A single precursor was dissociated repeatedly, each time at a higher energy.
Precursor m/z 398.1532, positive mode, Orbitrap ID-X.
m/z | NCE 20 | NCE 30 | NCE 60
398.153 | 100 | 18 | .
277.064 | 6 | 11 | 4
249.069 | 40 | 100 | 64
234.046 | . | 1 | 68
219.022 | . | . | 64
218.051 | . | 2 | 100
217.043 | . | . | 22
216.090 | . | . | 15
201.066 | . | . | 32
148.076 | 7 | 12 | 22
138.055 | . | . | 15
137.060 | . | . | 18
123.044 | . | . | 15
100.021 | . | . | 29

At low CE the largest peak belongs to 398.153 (C21H24N3O3S+); by high CE, 218.051 (C11H10N2OS+) is largest.
State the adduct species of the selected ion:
[M+H]+
Write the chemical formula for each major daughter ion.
277.064 C13H13N2O3S+, 249.069 C12H13N2O2S+, 234.046 C11H10N2O2S+, 219.022 C10H7N2O2S+, 218.051 C11H10N2OS+, 217.043 C11H9N2OS+, 148.076 C9H10NO+, 138.055 C7H8NO2+
Determine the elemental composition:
C21H23N3O3S
Translate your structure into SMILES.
COc1ccc(OC)c(Nc2nc(CC(=O)Nc3cccc(C)c3C)cs2)c1
